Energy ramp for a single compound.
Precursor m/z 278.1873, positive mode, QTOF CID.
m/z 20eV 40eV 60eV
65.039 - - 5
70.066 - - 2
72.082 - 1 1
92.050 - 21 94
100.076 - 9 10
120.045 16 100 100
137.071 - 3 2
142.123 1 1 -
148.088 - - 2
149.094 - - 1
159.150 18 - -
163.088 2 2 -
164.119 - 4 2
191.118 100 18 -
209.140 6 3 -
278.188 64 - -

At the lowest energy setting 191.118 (C11H15N2O+) is the base peak; at the highest, 120.045 (C7H6NO+) is.
{"adduct": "[M+H]+", "formula": "C15H23N3O2", "smiles": "c1ccc(CC(=O)NC(C)CCN2CCOCC2)cn1"}
